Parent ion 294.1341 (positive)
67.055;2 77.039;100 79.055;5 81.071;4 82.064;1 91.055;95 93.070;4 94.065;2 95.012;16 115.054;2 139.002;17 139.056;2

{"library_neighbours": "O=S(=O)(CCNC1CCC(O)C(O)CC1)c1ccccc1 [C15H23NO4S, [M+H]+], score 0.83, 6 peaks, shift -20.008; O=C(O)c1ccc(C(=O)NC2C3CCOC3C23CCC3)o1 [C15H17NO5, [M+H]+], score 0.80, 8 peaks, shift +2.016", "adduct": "[M+H]+", "candidate_formulas": "C15H19NO5 (+1.7 ppm), C10H19F4NO4 (+6.1 ppm), C8H16FN7O4 (+7.0 ppm); 22 CHNOPSFCl formulas within 10 ppm", "formula": "C15H19NO5", "fragments": "139.002 C6H3O4+, 95.012 C5H3O2+, 91.055 C7H7+, 79.055 C6H7+, 77.039 C6H5+", "smiles": "CCOC1CC(NC(=O)c2ccc(C(=O)O)o2)C12CCC2", "instrument": "Bruker timsTOF Pro 2", "collision_energy": "60 eV", "ccs": "173.9"}
